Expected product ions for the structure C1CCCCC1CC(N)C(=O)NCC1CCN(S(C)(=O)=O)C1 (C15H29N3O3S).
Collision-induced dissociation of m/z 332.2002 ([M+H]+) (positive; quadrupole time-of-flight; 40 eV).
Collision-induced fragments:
	83.0855 [20%] "C6H11+"
	84.0808 [5%] "C5H10N+"
	108.0116 [4%] "C2H6NO2S+"
	109.1012 [10%] "C8H13+"
	126.1281 [100%] "C8H16N+"
	162.0589 [22%] "C6H12NO2S+"
	179.0855 [32%]
	181.0826 [2%]
